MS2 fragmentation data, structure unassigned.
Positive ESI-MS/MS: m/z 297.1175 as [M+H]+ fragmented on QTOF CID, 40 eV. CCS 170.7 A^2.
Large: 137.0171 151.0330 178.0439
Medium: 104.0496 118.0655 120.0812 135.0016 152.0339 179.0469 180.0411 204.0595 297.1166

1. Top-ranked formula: C16H16N4S
2. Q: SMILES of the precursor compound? c1ccc(N2CCN(c3ncnc4sccc34)CC2)cc1
